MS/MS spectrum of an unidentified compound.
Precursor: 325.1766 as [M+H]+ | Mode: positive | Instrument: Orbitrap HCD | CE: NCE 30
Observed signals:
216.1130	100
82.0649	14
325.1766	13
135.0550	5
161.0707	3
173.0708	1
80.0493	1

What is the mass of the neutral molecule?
324.1699
What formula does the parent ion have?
C17H21N6O+
Assign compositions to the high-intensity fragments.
216.1130 C12H14N3O+, 135.0550 C7H7N2O+, 82.0649 C5H8N+
Fragment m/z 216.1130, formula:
C12H14N3O+
The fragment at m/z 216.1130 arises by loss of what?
C5H7N3
Which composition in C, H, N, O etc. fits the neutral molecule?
C17H20N6O
Unsaturation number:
11
Q: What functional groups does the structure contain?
tertiary amine, benzene ring, piperazine
Output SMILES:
c1ccc2oc(N3CCN(Cc4nnc5n4CCC5)CC3)nc2c1
